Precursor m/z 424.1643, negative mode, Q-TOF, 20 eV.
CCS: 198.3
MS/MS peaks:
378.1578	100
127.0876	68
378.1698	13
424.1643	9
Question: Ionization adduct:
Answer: [M+HCOO]-
Question: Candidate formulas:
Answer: C19H26ClN3O3 (-0.5 ppm), C13H27ClN7O2P (+2.3 ppm), C17H30FNO3S2 (+2.6 ppm), C19H25NO7 (+7.9 ppm), C15H29F4NOS2 (+9.0 ppm); 73 CHNOPSFCl formulas within 10 ppm
Question: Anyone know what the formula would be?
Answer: C19H26ClN3O3
Question: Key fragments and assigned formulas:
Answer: 378.1578 C19H25ClN3O3-, 127.0876 C6H11N2O-
Question: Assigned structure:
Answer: NC(=O)C1CCN(C(=O)NCC2(c3cccc(Cl)c3)CCOCC2)CC1
